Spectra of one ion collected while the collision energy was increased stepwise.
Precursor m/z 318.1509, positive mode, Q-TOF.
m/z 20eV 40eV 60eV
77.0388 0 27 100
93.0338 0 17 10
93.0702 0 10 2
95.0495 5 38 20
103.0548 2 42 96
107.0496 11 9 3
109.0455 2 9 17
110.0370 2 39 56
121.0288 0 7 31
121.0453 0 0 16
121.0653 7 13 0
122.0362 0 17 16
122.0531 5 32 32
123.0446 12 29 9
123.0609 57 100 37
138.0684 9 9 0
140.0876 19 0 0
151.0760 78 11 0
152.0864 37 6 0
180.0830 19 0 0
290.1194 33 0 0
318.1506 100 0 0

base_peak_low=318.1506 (C18H21FNO3+); base_peak_high=77.0388 (C6H5+)
{"adduct": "[M+H]+", "formula": "C18H20FNO3", "smiles": "CCOc1ccccc1OCC(=O)NCCc1ccc(F)cc1"}
